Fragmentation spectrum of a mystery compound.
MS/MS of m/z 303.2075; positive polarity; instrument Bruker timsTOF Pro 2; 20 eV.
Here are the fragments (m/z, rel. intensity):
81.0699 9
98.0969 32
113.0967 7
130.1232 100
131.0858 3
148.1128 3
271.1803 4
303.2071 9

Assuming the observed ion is [M+H]+, M is 303.2075 - 1.0073 = 302.2002 Da.
Even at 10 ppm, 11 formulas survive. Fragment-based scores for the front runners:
C15H27FN2O3 -1.1 ppm, 94%
C18H26N2O2 +2.6 ppm, 100%
C11H23FN8O +7.7 ppm, 98%
Highest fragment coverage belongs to C18H26N2O2, which deviates by +2.6 ppm and has RDBE 7.
Product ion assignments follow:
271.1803 C17H23N2O+, loss of methanol (CH4O)
148.1128 C10H14N+, loss of C8H13NO2
130.1232 C7H16NO+, loss of C11H11NO
113.0967 C7H13O+, loss of C11H14N2O
98.0969 C6H12N+, loss of C12H15NO2
81.0699 C6H9+, loss of C12H18N2O2
The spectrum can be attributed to 1-[(1S,2S)-2-methoxycyclohexyl]-3-[(1RS,2SR)-1-methyl-2,3-dihydro-1H-inden-2-yl]urea, C18H26N2O2, COC1CCCCC1NC(=O)NC1Cc2ccccc2C1C.
